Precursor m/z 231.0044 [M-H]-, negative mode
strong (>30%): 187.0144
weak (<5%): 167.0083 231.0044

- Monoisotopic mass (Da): 232.0118
- From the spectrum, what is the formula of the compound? C8H6F2N2O2S
- Key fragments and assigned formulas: 187.0144 C7H5F2N2S-
- Can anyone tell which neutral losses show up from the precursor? CO2 (carbon dioxide) to 187.0144
- 2D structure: Cn1nc(C(F)F)c2cc(C(=O)O)sc21
- MS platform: Orbitrap ID-X
- Which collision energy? NCE 15
